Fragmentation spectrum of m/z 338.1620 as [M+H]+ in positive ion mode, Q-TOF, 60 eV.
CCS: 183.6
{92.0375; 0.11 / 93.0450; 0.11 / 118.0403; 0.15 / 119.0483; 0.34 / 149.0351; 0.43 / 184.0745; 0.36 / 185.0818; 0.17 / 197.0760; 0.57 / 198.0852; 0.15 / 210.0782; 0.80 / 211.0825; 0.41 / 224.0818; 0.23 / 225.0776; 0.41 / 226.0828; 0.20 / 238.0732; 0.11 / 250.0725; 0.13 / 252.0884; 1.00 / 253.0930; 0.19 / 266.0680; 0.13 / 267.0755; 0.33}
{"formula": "C18H19N5O2", "precursor_ion": "C18H20N5O2+", "groups": "lactam; aniline nitrogen; benzene ring; pyrimidine", "smiles": "c1cc(Nc2ncnc3[nH]ccc23)cc2c1OCC(C)(C)C(=O)N2C"}
